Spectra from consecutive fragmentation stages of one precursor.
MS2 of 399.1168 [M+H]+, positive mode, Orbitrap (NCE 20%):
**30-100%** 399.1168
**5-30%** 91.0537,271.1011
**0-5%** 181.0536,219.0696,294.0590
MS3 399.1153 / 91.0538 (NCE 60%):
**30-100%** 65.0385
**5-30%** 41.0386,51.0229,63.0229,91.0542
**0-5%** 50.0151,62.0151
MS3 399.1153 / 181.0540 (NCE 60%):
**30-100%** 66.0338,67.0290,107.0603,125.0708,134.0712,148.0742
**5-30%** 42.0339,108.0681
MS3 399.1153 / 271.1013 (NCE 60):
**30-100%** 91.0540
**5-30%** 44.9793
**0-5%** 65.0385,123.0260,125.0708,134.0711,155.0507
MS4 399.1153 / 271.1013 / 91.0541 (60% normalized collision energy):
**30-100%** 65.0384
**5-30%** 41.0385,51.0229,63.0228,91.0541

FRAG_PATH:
C17H19N8S2+, minus C10H12N8S2 gives C7H7+
C17H19N8S2+, minus C10H10N4S gives C7H9N4S+
1. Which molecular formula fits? C17H18N8S2
2. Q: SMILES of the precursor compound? Cc1cc(C)n2nc(SCc3nnc(SCc4ccccc4)n3N)nc2n1
